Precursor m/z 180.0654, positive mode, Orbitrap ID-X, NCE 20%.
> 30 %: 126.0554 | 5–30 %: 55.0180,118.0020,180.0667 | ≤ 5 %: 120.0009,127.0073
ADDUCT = [M+H-H2O]+
FORMULA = C9H11NO4
FRAGMENTS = 126.0554 C6H8NO2+, 55.0180 C3H3O+
CLASS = Organoheterocyclic compounds > Pyridines and derivatives
SMILES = Cc1cc(O)cc(=O)n1CCC(=O)O
